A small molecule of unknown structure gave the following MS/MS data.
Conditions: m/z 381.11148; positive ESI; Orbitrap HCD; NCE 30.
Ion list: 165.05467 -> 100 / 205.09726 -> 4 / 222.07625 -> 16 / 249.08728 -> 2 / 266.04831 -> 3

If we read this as [M+H]+, the neutral should be 381.11148 - 1.0073 = 380.1042 Da.
Accurate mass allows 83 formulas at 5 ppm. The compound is C17H20N2O6S (0.0 ppm, 9 rings plus double bonds).
Assign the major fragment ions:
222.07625 C11H12NO4+, loss of C6H9NO2S
205.09726 C11H13N2O2+, loss of C6H8O4S
165.05467 C9H9O3+, loss of C8H12N2O3S
Thus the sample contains methicillin (C17H20N2O6S), drawn as COc1cccc(OC)c1C(=O)NC1C(=O)N2C1SC(C)(C)C2C(=O)O.
Other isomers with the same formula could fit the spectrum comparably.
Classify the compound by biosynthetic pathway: Amino acids and Peptides / β-lactams
Organisms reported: Tanacetum argenteum
